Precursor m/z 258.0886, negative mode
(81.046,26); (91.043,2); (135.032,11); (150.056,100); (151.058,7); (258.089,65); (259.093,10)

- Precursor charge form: [M-H]-
- Candidate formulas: C13H13N3O3 (+0.7 ppm), C6H19ClN5O2P (-2.4 ppm), C7H19Cl2N5O (-3.0 ppm), C11H18NO4P (-5.7 ppm), C8H13F4N3O2 (+5.7 ppm); 20 CHNOPSFCl formulas within 10 ppm
- Which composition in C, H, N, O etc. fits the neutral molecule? C13H13N3O3
- Formula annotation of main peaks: 150.056 C8H8NO2-; 135.032 C7H5NO2-; 81.046 C4H5N2-
- What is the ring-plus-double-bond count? 9
- Which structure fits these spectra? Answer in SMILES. COC(=O)c1ccc(NC(=O)c2cnn(C)c2)cc1
- Which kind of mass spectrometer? Bruker timsTOF Pro 2
- Collision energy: 20 eV
- Collision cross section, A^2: 163.3
